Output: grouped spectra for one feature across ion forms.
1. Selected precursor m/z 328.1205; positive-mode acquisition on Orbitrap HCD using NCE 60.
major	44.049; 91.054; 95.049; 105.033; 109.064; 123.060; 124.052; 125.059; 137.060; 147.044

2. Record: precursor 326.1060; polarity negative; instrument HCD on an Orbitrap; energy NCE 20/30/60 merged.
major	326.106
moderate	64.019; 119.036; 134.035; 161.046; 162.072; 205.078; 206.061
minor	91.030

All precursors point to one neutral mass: 327.1132 from 328.1205 as [M+H]+; 327.1133 from 326.1060 as [M-H]-.
What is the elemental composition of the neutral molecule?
C15H21NO5S
Fragmentation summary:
from the [M+H]+ precursor, 124.052 C7H8O2+; 109.064 C7H9O+; 105.033 C7H5O+; 95.049 C6H7O+; 44.049 C2H6N+
What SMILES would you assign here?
COc1ccc(OCC(=O)N(C)C2(C)CCS(=O)(=O)C2)cc1
